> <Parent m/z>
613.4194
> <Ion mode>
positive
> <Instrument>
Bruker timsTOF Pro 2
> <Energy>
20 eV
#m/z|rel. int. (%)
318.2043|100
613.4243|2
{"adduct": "[2M+Na]+", "formula": "C17H29NO3"}
